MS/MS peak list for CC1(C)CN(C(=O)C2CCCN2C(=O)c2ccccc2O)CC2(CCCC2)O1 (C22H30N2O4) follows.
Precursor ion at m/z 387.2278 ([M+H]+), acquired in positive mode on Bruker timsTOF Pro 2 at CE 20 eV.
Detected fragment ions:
peak_mz	Rel. Int.	label
218.0817	1.000	C12H12NO3+
190.0872	0.630	C11H12NO2+
267.2074	0.211	C15H27N2O2+
387.2289	0.199	C22H31N2O4+
369.2175	0.059	C22H29N2O3+
70.0659	0.034	C4H8N+
152.1441	0.021	C10H18N+
Collision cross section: 193.7
